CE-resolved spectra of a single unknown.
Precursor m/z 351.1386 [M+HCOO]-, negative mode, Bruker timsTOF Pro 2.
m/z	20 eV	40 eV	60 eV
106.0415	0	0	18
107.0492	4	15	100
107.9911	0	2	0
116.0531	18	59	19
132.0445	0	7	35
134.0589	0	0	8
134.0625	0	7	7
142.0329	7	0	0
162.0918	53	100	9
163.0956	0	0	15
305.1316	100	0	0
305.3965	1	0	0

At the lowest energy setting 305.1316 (C16H21N2O2S-) is the base peak; at the highest, 107.0492 (C7H7O-) is.
{"fragments": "305.1316 C16H21N2O2S-, 162.0918 C10H12NO-, 132.0445 C8H6NO-, 116.0531 C5H10NS-, 107.0492 C7H7O-, 106.0415 C7H6O-", "formula": "C16H22N2O2S", "smiles": "Cc1cccc2c1OCCC2NC(=O)NCC1CCCS1"}
